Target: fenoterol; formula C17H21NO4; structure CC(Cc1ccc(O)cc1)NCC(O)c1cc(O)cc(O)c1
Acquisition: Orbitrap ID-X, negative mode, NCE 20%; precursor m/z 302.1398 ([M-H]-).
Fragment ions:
Tall [30-100%]: [139.0395 [C7H7O3-]; 302.1386 [C17H20NO4-]]
Medium [5-30%]: [137.0238 [C7H5O3-]]
Short [0-5%]: [95.0498 [C6H7O-]; 97.0291; 138.0316 [C7H6O3-]; 168.0658 [C8H10NO3-]]
